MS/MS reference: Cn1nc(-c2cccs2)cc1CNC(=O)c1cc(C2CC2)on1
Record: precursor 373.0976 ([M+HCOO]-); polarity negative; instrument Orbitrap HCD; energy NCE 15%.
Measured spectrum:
#1 (44.9977,63)
#2 (108.0450,100) <C6H6NO->
#3 (327.0912,73) <C16H15N4O2S->
